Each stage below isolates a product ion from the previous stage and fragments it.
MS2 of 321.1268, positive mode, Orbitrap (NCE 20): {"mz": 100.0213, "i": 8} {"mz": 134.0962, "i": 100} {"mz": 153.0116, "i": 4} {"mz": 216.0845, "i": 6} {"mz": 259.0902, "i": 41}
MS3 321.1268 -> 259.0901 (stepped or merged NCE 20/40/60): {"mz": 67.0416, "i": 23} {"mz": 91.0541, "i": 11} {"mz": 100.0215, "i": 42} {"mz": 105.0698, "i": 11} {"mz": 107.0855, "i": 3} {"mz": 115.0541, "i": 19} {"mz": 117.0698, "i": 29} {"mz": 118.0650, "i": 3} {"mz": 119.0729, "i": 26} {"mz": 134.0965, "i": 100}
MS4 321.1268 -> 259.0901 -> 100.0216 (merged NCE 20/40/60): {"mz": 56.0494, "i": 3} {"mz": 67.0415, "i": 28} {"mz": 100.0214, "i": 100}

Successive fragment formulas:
C16H21N2O3S+ -(C2H6O2)-> C14H15N2OS+ -(C10H9NO)-> C4H6NS+
{"adduct": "[M+H]+", "formula": "C16H20N2O3S", "smiles": "Cc1ccc(C(CNC(=O)Nc2cccs2)OCCO)cc1"}
